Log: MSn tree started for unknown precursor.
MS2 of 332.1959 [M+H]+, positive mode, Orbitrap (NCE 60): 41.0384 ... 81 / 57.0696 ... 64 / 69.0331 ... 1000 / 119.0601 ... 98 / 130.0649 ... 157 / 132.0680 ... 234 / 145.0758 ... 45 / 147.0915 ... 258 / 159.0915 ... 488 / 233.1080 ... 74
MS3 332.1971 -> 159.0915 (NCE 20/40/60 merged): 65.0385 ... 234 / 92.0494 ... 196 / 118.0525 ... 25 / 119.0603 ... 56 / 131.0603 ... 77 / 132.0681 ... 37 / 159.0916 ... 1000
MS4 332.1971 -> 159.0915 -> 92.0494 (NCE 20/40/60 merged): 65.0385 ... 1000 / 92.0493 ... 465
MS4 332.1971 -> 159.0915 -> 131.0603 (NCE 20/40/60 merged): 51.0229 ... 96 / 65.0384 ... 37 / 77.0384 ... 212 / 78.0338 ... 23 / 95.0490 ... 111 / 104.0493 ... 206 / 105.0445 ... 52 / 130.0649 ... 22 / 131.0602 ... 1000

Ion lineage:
C18H26N3O3+ -(C8H15NO3)-> C10H11N2+ -(C4H5N)-> C6H6N+
C18H26N3O3+ -(C8H15NO3)-> C10H11N2+ -(C2H4)-> C8H7N2+
FORMULA	C18H25N3O3
SMILES	c1ccc(NC(=O)C2CC2)c(NC2CN(C(=O)OC(C)(C)C)C2)c1
